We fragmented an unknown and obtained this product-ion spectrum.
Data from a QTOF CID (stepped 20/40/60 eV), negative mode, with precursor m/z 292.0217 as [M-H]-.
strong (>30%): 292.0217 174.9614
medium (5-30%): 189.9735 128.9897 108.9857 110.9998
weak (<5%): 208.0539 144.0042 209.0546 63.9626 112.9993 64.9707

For [M-H]- the neutral molecule weighs 292.0217 + 1.0073 = 293.0290.
Formula: C11H13ClFNO3S, +0.4 ppm, RDBE 5 (one of 61 candidates at 10 ppm).
Going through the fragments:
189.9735 C6H5ClNO2S-, loss of C5H7FO
128.9897 C6H3ClF-, loss of C5H9NO3S
110.9998 C6H4Cl-, loss of C5H8FNO3S
Fragment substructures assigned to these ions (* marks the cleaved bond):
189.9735 *NS(=O)(=O)c1ccc(Cl)cc1*
128.9897 *c1ccc(Cl)cc1F
110.9998 *c1ccc(Cl)cc1*
Pretty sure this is O=S(=O)(NCC1CCCO1)c1ccc(Cl)cc1F - formula checks out as C11H13ClFNO3S.
